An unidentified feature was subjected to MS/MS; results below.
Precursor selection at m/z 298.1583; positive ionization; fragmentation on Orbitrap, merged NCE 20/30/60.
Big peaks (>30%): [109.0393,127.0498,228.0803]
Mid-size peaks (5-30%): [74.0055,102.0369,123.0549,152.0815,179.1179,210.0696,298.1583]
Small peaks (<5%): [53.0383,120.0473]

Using [M+H]+, the arithmetic 298.1583 - 1.0073 gives 297.1510 Da for M.
Note: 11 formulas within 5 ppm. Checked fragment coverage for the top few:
C14H23N3O2S -0.3 ppm, 100%
C13H25ClFNO3 +1.1 ppm, 31%
C11H24FN3O3S -4.1 ppm, 36%
Fragment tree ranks C14H23N3O2S first (-0.3 ppm, RDBE 5).
Subformula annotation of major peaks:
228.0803 C9H14N3O2S+, loss of C5H10
210.0696 C9H12N3OS+, loss of C5H12O
179.1179 C10H15N2O+, loss of C4H9NOS
152.0815 C7H10N3O+, loss of C7H14OS
109.0393 C5H5N2O+, loss of C9H19NOS
102.0369 C4H8NS+, loss of C10H16N2O2
74.0055 C2H4NS+, loss of C12H20N2O2
Bond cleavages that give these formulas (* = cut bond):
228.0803 *n1nc(C)cc1C(=O)N1CC[S+]([O-])CC1
210.0696 *n1nc(C)cc1C(=O)N1CC[S+](*)CC1
179.1179 *C(=O)c1cc(C)nn1C(CC)CC
109.0393 *C(=O)c1cc(C)nn1*
Note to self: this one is C(C)C(CC)n1nc(C)cc1C(=O)N1CC[S+]([O-])CC1, C14H23N3O2S.
